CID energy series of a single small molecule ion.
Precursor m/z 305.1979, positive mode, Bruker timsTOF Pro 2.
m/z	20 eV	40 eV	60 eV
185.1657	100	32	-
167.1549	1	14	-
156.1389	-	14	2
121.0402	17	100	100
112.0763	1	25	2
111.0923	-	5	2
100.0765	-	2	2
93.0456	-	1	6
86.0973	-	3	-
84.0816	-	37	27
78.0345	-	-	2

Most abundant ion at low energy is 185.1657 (C10H21N2O+); at high energy it is 121.0402 (C6H5N2O+).
Adduct: [M+H]+
Fragments: 185.1657 C10H21N2O+, 167.1549 C10H19N2+, 156.1389 C9H18NO+, 121.0402 C6H5N2O+, 112.0763 C6H10NO+, 84.0816 C5H10N+
Formula: C16H24N4O2
Smiles: CC(C)CNC(=O)C1CCCN(C(=O)Nc2ccncc2)C1
